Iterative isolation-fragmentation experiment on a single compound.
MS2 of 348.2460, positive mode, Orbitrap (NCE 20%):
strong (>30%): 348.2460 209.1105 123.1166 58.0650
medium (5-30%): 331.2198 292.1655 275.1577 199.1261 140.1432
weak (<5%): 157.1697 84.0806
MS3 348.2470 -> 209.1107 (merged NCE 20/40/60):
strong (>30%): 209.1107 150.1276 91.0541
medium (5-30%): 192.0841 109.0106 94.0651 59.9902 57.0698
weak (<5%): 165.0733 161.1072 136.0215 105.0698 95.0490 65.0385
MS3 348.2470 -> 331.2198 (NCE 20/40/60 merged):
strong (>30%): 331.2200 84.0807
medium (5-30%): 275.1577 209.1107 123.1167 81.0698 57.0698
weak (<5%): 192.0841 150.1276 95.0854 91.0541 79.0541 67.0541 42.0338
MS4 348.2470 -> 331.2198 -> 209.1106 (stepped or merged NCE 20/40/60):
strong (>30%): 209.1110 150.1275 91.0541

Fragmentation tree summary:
C20H34N3S+ -(C9H17N)-> C11H17N2S+
C20H34N3S+ -(H3N)-> C20H31N2S+ -(C9H14)-> C11H17N2S+
Q: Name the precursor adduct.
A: [M+H]+
Q: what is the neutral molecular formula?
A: C20H33N3S
Q: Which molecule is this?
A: N-(4-butylphenyl)-N'-(2,2,6,6-tetramethyl-4-piperidinyl)thiourea
Q: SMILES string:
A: CCCCc1ccc(NC(=S)NC2CC(C)(C)NC(C)(C)C2)cc1
